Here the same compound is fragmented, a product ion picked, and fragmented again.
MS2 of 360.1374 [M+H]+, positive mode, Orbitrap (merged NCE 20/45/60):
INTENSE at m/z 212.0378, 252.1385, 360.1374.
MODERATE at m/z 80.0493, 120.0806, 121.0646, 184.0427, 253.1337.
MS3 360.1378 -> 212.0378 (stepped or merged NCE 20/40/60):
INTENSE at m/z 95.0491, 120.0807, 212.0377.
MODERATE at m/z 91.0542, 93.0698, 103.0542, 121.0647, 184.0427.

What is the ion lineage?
C18H22N3O3S+ -(C9H12N2)-> C9H10NO3S+
1. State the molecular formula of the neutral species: C18H21N3O3S
2. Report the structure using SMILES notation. Cc1cc(S(N)(=O)=O)cc(C(=O)N2CCCC2c2ccncc2)c1C
